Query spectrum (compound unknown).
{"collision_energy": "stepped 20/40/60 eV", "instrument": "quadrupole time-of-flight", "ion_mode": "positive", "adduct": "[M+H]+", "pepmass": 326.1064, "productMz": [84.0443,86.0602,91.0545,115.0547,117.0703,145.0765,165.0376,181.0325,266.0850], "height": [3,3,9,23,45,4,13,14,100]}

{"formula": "C15H19NO5S", "smiles": "O=C(O)CC1COCCN1S(=O)(=O)c1ccc2c(c1)CCC2"}
